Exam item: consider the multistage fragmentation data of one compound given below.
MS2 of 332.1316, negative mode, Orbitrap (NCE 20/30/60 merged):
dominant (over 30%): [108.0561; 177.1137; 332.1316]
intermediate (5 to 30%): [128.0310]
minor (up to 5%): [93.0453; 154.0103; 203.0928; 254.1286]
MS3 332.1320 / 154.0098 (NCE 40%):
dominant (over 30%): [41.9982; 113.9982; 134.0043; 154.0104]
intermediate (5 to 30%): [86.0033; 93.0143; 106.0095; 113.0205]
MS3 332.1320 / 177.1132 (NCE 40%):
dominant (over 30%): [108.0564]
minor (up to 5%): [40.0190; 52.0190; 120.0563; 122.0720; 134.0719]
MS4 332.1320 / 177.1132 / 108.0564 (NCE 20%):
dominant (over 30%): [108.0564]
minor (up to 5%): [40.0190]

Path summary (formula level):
C16H16F2N5O-, minus C7H3F2NO gives C9H13N4-, minus C4H7N gives C5H6N3-
{"adduct": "[M-H]-", "formula": "C16H17F2N5O", "smiles": "Cc1ccc(N2CCN(C(=O)Nc3cc(F)cc(F)c3)CC2)nn1"}
